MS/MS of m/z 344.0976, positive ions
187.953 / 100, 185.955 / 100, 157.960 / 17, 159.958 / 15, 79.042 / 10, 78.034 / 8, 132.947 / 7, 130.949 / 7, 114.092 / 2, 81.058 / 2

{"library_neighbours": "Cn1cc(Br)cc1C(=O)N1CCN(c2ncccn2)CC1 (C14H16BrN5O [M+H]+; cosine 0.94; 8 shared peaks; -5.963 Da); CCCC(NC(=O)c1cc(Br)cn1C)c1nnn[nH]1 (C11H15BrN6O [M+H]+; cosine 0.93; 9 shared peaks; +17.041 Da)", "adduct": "[M+H]+", "formula": "C14H22BrN3O2", "fragments": "185.955 C6H5BrNO+; 157.960 C5H5BrN+; 79.042 C5H5N+; 78.034 C5H4N+", "smiles": "Cn1cc(Br)cc1C(=O)NCCCN1CCC(O)CC1", "instrument": "Bruker timsTOF Pro 2", "collision_energy": "60 eV", "ccs": "174.4"}
